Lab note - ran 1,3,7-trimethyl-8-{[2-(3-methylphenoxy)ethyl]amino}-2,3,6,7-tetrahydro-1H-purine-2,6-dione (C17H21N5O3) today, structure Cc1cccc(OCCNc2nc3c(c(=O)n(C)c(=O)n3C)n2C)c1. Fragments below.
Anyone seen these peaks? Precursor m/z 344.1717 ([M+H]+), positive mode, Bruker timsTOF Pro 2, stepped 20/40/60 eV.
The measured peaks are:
83.061 3
110.072 9
123.067 2
136.076 2
149.047 7
151.062 2
151.098 3
152.070 5
164.070 15
179.093 29
181.073 3
208.084 8
209.091 15
236.115 30
344.173 100
CCS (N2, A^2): 182.4
